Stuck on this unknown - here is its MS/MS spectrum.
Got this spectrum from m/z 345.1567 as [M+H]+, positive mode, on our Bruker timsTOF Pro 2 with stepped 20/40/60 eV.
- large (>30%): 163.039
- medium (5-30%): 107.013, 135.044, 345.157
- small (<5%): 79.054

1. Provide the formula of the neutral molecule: C17H20N4O4
2. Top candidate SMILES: COC1CN(C(=O)c2ccc3c(c2)OCCO3)CC1c1cn(C)nn1
